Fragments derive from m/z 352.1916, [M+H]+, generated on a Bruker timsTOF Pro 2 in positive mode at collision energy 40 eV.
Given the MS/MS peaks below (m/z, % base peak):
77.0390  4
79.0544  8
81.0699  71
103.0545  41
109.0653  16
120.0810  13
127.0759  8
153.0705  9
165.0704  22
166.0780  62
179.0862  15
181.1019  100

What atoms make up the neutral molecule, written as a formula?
C22H25NO3
Name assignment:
4-[(2,2-diphenylethyl)carbamoyl]cyclohexane-1-carboxylic acid
Can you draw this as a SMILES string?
C(CNC(=O)C1CCC(C(=O)O)CC1)(c1ccccc1)c1ccccc1
